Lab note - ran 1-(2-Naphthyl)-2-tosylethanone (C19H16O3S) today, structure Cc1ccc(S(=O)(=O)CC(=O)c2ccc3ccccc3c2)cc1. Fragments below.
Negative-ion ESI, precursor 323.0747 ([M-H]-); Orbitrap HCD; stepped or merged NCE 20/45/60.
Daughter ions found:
strong (>30%): 323.0746 [C19H15O3S-]
medium (5-30%): 107.0496 195.0112 [C9H7O3S-] 169.0652 [C12H9O-] 155.0165 [C7H7O2S-] 241.1015
weak (<5%): 63.9619 [O2S-] 229.1005
